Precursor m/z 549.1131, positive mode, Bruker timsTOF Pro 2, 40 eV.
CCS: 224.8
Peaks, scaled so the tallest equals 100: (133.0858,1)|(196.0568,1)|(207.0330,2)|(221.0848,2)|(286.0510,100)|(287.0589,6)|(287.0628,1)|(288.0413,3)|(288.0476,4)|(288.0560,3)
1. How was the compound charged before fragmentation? [2M+Na]+
2. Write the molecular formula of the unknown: C13H13NO3S
3. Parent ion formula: C26H26N2NaO6S2+
4. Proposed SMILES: COc1cc(NC(=O)c2ccsc2)cc(OC)c1
